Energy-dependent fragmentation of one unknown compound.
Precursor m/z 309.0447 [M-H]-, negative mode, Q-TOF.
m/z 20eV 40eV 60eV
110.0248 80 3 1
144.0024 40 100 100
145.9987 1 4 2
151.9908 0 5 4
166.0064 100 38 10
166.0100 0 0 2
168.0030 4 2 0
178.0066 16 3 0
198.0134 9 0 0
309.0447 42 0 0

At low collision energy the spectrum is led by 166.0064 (C8H5ClNO-); at high energy, 144.0024 (C6H4ClFN-) takes over.
Formula	C14H12ClFN2O3
Smiles	O=C(CCNC(=O)c1ccco1)Nc1ccc(Cl)cc1F
